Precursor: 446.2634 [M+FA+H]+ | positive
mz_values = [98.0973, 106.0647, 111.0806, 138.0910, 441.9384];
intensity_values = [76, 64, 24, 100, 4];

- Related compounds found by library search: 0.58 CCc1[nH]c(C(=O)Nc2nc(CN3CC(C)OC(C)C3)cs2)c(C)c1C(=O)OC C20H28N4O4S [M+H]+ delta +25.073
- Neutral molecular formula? C23H33N3O3
- Which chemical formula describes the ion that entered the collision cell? C24H36N3O5+
- Fragment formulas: 138.0910 C8H12NO+, 111.0806 C7H11O+, 106.0647 C7H8N+, 98.0973 C6H12N+
- SMILES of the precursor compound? CC(NC(=O)COc1cccc(NC(=O)C2CC2)c1)C1CCCN(C2CCC2)C1
- Assigned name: N-[3-({[1-(1-cyclobutylpiperidin-3-yl)ethyl]carbamoyl}methoxy)phenyl]cyclopropanecarboxamide
- Instrument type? Bruker timsTOF Pro 2
- Energy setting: 60 eV
